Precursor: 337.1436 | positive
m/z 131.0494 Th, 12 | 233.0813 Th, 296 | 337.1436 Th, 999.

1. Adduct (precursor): [M+H]+
2. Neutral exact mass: 336.1362
3. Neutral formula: C21H20O4
4. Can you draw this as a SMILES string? COc1cc2c(c3c1C(=O)CC(c1ccccc1)O3)C1C(O2)C1(C)C
5. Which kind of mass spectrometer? Orbitrap ID-X
6. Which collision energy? 20% (normalized)
